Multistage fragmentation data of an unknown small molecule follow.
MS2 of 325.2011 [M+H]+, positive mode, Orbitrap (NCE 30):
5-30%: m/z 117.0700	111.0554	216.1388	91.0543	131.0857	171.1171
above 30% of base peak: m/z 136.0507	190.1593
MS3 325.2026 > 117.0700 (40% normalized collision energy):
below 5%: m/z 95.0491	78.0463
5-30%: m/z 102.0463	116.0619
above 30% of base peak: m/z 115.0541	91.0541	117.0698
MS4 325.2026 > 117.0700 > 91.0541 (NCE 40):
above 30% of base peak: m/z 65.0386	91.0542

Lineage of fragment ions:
C19H25N4O+ -(C10H16N4O)-> C9H9+ -(C2H2)-> C7H7+
Q: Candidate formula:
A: C19H24N4O
Q: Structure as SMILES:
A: Cc1nnccc1NC(=O)N1CCC(CCc2ccccc2)CC1
